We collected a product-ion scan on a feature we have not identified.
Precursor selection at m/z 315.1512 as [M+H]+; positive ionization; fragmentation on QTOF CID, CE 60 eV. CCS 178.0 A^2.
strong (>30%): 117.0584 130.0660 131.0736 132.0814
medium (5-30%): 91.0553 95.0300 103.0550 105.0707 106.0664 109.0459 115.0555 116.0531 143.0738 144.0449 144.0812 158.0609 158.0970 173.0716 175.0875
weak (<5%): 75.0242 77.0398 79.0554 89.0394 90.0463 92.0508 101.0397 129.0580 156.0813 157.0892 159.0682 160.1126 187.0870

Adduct [M+H]+ -> M = 315.1512 - 1.0073 = 314.1439 Da
Of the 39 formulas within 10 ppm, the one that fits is C18H19FN2O2 (+2.8 ppm, RDBE 10).
My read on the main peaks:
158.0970 C11H12N+, loss of C7H8FNO2
144.0812 C10H10N+, loss of C8H10FNO2
144.0449 C9H6NO+, loss of C9H14FNO
109.0459 C7H6F+, loss of C11H14N2O2; fluorobenzyl
95.0300 C6H4F+, loss of C12H16N2O2
Fragment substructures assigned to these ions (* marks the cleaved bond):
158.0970 *CCN1CCCc2c(*)cccc21
144.0812 *CN1CCCc2c(*)cccc21
144.0449 *CCc1c(*)cccc1C(N)=O
95.0300 *c1cccc(F)c1
Verdict: NC(=O)c1cccc2c1CCCN2CCOc1cccc(F)c1 (formula C18H19FN2O2).
